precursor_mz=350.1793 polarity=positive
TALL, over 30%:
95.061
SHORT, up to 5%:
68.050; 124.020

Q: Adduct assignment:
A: [M+H]+
Q: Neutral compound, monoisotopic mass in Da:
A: 349.1714
Q: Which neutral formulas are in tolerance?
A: C17H21F2N5O (+1.7 ppm), C17H24FN5S (-4.6 ppm), C20H20FN5 (+5.0 ppm); 39 CHNOPSFCl formulas within 10 ppm
Q: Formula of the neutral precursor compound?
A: C17H21F2N5O
Q: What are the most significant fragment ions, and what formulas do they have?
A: 95.061 C5H7N2+
Q: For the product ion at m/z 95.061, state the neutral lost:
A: C12H15F2N3O
Q: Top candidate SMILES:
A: CN(CC1CC(F)CN1Cc1ccnn1C)C(=O)c1ccncc1F
Q: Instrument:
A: Bruker timsTOF Pro 2
Q: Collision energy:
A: 60 eV
Q: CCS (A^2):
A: 177.4
